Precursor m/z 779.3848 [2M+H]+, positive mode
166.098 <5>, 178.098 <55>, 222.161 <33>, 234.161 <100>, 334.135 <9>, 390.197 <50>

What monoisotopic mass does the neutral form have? 389.1885
Write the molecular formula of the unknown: C19H27N5O2S
What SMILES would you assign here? CCc1ncc(C(=O)NCC2CC(=O)N(C(C)(C)C)C2c2cnn(C)c2)s1
Instrument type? Bruker timsTOF Pro 2
Energy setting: 40 eV
CCS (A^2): 285.6
